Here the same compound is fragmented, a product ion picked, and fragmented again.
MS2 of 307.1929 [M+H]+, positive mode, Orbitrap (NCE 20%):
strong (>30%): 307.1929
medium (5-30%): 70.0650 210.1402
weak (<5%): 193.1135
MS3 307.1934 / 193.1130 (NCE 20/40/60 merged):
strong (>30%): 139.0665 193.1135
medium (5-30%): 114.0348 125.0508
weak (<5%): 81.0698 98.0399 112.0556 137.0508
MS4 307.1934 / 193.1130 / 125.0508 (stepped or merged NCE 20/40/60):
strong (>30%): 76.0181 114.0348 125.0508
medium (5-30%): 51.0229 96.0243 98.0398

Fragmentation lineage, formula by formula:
C16H24FN4O+, minus C5H10N2O gives C11H14FN2+, minus C5H8 gives C6H6FN2+
1. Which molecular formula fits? C16H23FN4O
2. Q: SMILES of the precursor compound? O=C(NCC1CCCN(c2ccc(F)cn2)C1)C1CCCN1
